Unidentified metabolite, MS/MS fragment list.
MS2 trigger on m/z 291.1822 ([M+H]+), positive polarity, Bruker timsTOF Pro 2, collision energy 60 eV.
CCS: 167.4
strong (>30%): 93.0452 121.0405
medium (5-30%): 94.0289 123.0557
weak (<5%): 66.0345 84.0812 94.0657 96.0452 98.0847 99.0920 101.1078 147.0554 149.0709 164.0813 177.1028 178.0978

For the [M+H]+ case the neutral comes to 291.1822 - 1.0073 = 290.1749 Da.
Accurate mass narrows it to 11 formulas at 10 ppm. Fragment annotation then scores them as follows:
C8H22N10S -0.1 ppm, 42%
C15H22N4O2 +2.2 ppm, 100%
C10H23ClN8 +5.2 ppm, 71%
C8H19FN10O +7.5 ppm, 45%
Formula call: C15H22N4O2 | +2.2 ppm | RDBE 7
Working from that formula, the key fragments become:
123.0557 C6H7N2O+, loss of C9H16N2O
121.0405 C6H5N2O+, loss of C9H18N2O
101.1078 C5H13N2+, loss of C10H10N2O2
93.0452 C5H5N2+, loss of C10H18N2O2
66.0345 C4H4N+, loss of C11H19N3O2
Substructure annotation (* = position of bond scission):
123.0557 *C(=O)c1cncnc1C
121.0405 *C(=O)c1cncnc1C
101.1078 *N1CCCN(*)CC1
93.0452 *c1cncnc1C
The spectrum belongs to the C15H22N4O2 compound Cc1ncncc1C(=O)N1CCCN(C(=O)C(C)C)CC1.
